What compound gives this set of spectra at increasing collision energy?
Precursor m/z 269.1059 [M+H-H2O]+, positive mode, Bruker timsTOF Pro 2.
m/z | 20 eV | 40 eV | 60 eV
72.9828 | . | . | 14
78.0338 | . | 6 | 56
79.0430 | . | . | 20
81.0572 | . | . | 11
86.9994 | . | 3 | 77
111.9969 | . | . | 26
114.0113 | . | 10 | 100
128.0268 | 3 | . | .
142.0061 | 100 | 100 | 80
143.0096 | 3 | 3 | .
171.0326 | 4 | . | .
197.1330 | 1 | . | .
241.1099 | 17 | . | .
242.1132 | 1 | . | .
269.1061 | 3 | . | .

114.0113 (C5H5ClN+) becomes the base peak at high energy, while 142.0061 (C6H5ClNO+) holds that role at low energy.
FORMULA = C13H19ClN2O3
SMILES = c1(Cl)cc(C(=O)NCC(CC)(CC)C(=O)O)n(C)c1
